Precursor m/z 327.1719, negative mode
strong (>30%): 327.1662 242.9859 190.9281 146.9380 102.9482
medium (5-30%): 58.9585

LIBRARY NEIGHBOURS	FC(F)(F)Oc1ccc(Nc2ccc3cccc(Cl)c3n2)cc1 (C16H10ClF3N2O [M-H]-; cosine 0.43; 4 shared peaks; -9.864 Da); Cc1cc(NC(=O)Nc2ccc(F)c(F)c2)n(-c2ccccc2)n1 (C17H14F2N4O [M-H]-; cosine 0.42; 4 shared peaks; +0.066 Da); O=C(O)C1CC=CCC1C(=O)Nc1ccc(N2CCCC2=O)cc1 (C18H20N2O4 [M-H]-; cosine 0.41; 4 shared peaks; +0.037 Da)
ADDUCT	[M-H]-
NEUTRAL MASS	328.1787
FORMULA	C19H24N2O3
RDBE	9
INSTRUMENT	Orbitrap ID-X
COLLISION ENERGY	stepped or merged NCE 20/45/60
